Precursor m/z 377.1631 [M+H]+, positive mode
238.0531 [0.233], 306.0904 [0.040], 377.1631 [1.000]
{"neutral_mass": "376.1569", "candidate_formulas": "C11H18F6N8 (-0.1 ppm), C18H24N4O3S (-2.9 ppm), C10H26ClFN8O2S (-3.7 ppm), C13H27F2N2O6P (-4.4 ppm), C15H25ClF4N2O2 (+4.7 ppm); 49 CHNOPSFCl formulas within 5 ppm", "formula": "C18H24N4O3S", "fragments": "306.0904 C14H16N3O3S+; 238.0531 C11H12NO3S+", "neutral_losses": "C4H9N (pyrrolidine) to 306.0904", "groups": "amide, sulfonamide, benzene ring, pyrrolidine, pyrazole", "smiles": "Cn1cc(CCCNC(=O)c2cccc(S(=O)(=O)N3CCCC3)c2)cn1", "instrument": "Orbitrap ID-X", "collision_energy": "NCE 20%"}
